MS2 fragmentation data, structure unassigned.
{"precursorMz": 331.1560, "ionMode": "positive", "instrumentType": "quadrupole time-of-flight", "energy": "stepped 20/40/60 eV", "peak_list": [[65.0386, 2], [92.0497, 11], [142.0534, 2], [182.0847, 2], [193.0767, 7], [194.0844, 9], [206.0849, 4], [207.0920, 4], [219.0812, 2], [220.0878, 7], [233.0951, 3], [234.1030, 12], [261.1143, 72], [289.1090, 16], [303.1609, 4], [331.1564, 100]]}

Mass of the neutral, [M+H]+ basis: 331.1560 - 1.0073 = 330.1487 Da
Got 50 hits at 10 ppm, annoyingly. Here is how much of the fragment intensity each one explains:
C20H18N4O +2.0 ppm, 99%
C12H19F5N4O +2.5 ppm, 83%
C10H16F2N10O +3.2 ppm, 97%
C12H22N6O3S +4.0 ppm, 93%
C13H15FN10 +6.7 ppm, 82%
The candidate C20H18N4O wins on explained fragment intensity; error +2.0 ppm, RDBE 14.
With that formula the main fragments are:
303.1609 C19H19N4+, loss of carbon monoxide (CO)
289.1090 C17H13N4O+, loss of propene (C3H6)
261.1143 C16H13N4+, loss of C4H6O
207.0920 C14H11N2+, loss of C6H8N2O
206.0849 C14H10N2+, loss of C6H9N2O
194.0844 C13H10N2+, loss of C7H9N2O
193.0767 C13H9N2+, loss of C7H10N2O
Give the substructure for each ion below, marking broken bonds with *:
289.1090 *n1c(-c2ccc(Oc3cnccn3)cc2)nc2ccccc21
207.0920 *Cn1c(-c2ccc(*)cc2)nc2ccccc21
206.0849 *Cn1c(-c2ccc(*)cc2)nc2ccccc21
194.0844 *c1ccc(-c2nc3ccccc3n2*)cc1
This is 1-propyl-2-[4-(pyrazin-2-yloxy)phenyl]-1H-1,3-benzodiazole (C20H18N4O): CCCn1c(-c2ccc(Oc3cnccn3)cc2)nc2ccccc21
